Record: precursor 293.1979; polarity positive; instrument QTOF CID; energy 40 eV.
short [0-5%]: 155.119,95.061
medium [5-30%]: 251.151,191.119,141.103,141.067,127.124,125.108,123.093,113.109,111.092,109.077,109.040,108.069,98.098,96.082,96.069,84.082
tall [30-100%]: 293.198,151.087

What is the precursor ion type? [M+H]+
Neutral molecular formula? C15H24N4O2
Translate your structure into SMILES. C1CCN(C(=O)Cn2ccnc2C(C)C)C(CC)C(=O)N1
